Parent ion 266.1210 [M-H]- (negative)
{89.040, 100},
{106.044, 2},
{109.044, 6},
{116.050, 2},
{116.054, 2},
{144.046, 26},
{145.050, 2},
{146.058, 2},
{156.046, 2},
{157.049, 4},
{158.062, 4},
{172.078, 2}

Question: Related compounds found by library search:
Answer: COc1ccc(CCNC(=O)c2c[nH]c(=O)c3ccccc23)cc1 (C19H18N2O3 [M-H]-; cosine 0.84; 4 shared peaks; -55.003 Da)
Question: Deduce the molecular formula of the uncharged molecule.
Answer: C14H18FNO3
Question: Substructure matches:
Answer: carboxylic acid, amide, benzene ring, aryl fluoride
Question: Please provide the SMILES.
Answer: CCC(C)N(CC(=O)O)C(=O)c1ccc(C)cc1F
Question: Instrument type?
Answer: Bruker timsTOF Pro 2
Question: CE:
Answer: 60 eV
Question: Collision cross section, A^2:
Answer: 165.1
